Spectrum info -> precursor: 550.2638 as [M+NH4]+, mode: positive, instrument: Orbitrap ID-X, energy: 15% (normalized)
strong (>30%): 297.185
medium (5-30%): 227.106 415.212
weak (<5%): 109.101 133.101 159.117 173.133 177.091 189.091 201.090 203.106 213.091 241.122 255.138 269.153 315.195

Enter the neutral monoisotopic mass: 532.2308. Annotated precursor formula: C28H40NO10+. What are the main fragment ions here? 415.212 C24H31O6+, 297.185 C20H25O2+, 241.122 C16H17O2+, 227.106 C15H15O2+, 109.101 C8H13+. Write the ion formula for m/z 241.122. C16H17O2+. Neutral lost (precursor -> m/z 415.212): C4H9NO4. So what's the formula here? C28H36O10. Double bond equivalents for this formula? 11. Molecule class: Terpene lactones. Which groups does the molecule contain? carboxylic acid; ester; lactone. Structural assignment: C=C1CCC2C(C)(COC(=O)CCC(=O)O)C(OC(=O)CCC(=O)O)CCC2(C)C1C=CC1=CCOC1=O. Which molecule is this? Dehydroandrographolide succinate.
